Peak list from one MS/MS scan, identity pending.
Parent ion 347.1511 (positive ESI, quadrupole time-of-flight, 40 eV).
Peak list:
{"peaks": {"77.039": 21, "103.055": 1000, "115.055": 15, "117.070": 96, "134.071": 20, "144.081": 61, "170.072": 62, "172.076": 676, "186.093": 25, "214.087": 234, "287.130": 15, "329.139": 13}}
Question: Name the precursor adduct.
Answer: [M+H]+
Question: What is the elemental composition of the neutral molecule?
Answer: C20H18N4O2
Question: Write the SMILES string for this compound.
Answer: c1cc(NC(=O)CCc2nc(C)c(-c3ccccc3)o2)cc2n[nH]cc12
